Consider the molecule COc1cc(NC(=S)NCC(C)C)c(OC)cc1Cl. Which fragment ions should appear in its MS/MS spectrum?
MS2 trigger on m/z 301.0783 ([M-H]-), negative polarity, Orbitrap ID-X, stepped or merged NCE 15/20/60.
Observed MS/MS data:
155.9850 86
171.0085 46 C7H6ClNO2-
186.0320 100 C8H9ClNO2-
301.0776 67 C13H18ClN2O2S-
